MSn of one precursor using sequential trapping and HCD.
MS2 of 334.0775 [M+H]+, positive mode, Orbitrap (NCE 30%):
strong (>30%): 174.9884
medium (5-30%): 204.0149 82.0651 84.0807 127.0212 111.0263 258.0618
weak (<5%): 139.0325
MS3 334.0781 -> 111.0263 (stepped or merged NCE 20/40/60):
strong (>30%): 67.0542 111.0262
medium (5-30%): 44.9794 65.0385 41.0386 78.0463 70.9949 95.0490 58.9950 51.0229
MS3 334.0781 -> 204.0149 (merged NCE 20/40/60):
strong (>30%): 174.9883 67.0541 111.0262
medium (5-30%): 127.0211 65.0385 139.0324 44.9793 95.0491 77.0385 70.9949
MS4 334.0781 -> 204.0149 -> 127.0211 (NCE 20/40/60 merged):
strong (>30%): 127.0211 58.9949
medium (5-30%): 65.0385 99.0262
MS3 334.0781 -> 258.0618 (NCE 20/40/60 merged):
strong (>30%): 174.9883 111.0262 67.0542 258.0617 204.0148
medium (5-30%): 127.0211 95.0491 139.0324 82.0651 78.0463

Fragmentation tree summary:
C13H20NO5S2+ -(C7H13NO5S)-> C6H7S+
C13H20NO5S2+ -(C6H10O3)-> C7H10NO2S2+
C13H20NO5S2+ -(C2H4O3)-> C11H16NO2S2+
{"formula": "C13H19NO5S2", "smiles": "Cc1cc(S(=O)(=O)N2CCC(OCC(=O)O)CC2)c(C)s1"}
